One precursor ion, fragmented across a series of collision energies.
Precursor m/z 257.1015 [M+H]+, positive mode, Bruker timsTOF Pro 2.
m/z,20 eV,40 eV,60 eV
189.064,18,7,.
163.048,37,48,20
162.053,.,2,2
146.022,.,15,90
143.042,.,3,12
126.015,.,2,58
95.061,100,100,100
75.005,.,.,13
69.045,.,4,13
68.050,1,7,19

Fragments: 189.064 C8H8F3N2+, 163.048 C6H6F3N2+, 146.022 C6H3F3N+, 143.042 C6H5F2N2+, 126.015 C6H2F2N+, 95.061 C5H7N2+, 69.045 C3H5N2+
Formula: C11H11F3N4
Smiles: CC(Nc1ccc(C(F)(F)F)cn1)c1cn[nH]c1
